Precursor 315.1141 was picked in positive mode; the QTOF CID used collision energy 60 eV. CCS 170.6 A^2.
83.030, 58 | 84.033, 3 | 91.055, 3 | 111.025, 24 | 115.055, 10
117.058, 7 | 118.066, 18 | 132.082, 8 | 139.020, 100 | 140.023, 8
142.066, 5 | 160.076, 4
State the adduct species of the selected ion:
[M+H]+
Formula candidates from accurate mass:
C17H15FN2O3 (+0.5 ppm), C10H23N2O5PS (+0.9 ppm), C11H21Cl2FN4O (-2.6 ppm), C12H24ClFN2S2 (+4.7 ppm), C9H16F2N4O6 (+9.7 ppm); 54 CHNOPSFCl formulas within 10 ppm
Identify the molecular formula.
C17H15FN2O3
The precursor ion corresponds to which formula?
C17H16FN2O3+
Resolved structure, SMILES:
c12ccccc1NC(=O)CC2CNC(=O)c1ccc(O)cc1F
What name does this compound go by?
2-fluoro-4-hydroxy-N-[(2-oxo-1,2,3,4-tetrahydroquinolin-4-yl)methyl]benzamide
